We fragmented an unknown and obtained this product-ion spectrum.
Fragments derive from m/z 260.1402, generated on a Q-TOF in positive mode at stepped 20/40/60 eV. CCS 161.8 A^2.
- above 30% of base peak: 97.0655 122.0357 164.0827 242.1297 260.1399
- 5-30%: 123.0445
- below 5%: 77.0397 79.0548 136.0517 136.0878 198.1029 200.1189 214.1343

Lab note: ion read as [M+H]+, so M = 260.1402 - 1.0073 = 259.1329 Da.
13 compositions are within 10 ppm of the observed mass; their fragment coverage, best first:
C11H18FN3O3 -1.1 ppm, 100%
C12H22NO3P -3.1 ppm, 100%
C14H17N3O2 +3.3 ppm, 100%
Tied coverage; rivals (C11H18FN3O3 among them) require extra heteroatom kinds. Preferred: C14H17N3O2, +3.3 ppm, RDBE 8.
Assign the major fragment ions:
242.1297 C14H16N3O+, loss of water (H2O)
164.0827 C8H10N3O+, loss of C6H8O
123.0445 C7H7O2+, loss of C7H11N3
122.0357 C5H4N3O+, loss of C9H14O
97.0655 C6H9O+, loss of C8H9N3O
Structural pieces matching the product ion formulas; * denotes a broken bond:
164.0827 *C(=O)Nc1cc2n(n1)CCCC2
123.0445 *C(=O)c1oc(C)cc1C
97.0655 *c1oc(C)cc1C
Pretty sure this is Cc1cc(C)c(C(=O)Nc2cc3n(n2)CCCC3)o1 - formula checks out as C14H17N3O2.
